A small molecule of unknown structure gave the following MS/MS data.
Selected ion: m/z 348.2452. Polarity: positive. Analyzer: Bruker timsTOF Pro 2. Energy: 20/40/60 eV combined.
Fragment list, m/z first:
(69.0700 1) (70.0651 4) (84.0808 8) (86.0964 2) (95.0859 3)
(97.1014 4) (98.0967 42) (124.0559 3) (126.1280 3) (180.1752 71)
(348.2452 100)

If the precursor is [M+H]+, then M = 348.2452 - 1.0073 = 347.2379 Da.
Taking C20H30FN3O from the 14 candidates at 10 ppm (+1.8 ppm error, RDBE 7).
Fragment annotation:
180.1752 C12H22N+, loss of C8H9FN2O
98.0967 C6H12N+, loss of C14H19FN2O
97.1014 C7H13+, loss of C13H18FN3O
84.0808 C5H10N+, loss of C15H21FN2O; tetrahydropyridinium (piperidine type)
70.0651 C4H8N+, loss of C16H23FN2O
Substructure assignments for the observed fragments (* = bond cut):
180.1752 *C1CCN(CC2CCCCC2)CC1
98.0967 *CN1CCC(*)CC1
97.1014 *CC1CCCCC1
84.0808 *C1CCN(*)CC1
The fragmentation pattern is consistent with NC(=O)C(NC1CCN(CC2CCCCC2)CC1)c1ccc(F)cc1, formula C20H30FN3O.
